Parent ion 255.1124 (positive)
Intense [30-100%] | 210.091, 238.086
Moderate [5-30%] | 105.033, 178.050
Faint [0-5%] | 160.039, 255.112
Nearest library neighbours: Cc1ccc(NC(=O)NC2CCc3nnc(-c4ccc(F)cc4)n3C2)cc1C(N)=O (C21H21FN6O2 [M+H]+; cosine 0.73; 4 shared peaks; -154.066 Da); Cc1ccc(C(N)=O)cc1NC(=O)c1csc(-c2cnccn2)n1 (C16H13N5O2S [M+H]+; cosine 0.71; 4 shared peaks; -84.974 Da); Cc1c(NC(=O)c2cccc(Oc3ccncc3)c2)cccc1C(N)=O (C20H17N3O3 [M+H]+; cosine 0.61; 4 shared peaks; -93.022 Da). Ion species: [M+H]+. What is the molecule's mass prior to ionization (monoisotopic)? 254.1055. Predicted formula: C15H14N2O2. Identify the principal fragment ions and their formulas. 238.086 C15H12NO2+, 210.091 C14H12NO+, 160.039 C9H6NO2+, 105.033 C7H5O+. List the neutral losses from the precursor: H3N (ammonia) to 238.086; CH3NO (formamide (or NH3 + CO)) to 210.091. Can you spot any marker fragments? 105.033 = benzoyl. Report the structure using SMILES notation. Nc1c(CC(N)=O)cccc1C(=O)c1ccccc1. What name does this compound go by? Nepafenac. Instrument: Orbitrap ID-X. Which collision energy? NCE 20%.
